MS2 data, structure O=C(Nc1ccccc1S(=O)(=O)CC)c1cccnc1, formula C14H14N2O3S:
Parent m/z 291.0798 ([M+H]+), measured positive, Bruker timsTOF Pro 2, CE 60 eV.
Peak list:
idx | m/z | relative abundance
1 | 78.0343 | 49
2 | 79.0420 | 54
3 | 106.0292 | 4
4 | 115.0556 | 5
5 | 127.0547 | 5
6 | 142.0654 | 5
7 | 152.0507 | 7
8 | 168.0690 | 5
9 | 169.0770 | 45
10 | 170.0605 | 15
11 | 179.0613 | 22
12 | 197.0717 | 100
Ion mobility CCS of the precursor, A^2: 169.1
